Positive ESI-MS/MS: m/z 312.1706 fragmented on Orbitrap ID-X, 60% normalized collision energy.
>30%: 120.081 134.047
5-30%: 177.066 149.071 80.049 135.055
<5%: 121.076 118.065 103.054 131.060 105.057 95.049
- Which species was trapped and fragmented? [M+H]+
- Exact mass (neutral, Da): 311.1634
- What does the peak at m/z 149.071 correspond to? C8H9N2O+
- The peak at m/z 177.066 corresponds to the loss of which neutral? C9H13N
- Give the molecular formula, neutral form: C18H21N3O2
- Ring/double-bond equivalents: 10
- Best-matching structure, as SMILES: CN(CCCNc1cccc2c1NC(=O)CO2)c1ccccc1
